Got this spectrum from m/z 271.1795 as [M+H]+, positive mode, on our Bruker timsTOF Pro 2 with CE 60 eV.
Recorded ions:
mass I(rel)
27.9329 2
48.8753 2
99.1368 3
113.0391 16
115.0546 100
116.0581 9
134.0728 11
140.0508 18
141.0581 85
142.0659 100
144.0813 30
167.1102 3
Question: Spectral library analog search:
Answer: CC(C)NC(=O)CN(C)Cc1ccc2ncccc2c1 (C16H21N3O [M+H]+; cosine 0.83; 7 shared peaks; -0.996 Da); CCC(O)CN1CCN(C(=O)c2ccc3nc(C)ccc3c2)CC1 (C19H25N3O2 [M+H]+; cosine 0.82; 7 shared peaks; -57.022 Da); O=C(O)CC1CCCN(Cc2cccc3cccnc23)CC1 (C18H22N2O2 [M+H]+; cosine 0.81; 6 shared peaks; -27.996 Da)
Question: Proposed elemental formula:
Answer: C17H22N2O
Question: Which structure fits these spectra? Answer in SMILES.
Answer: CC1CCN(Cc2cccc3ncccc23)C(CO)C1
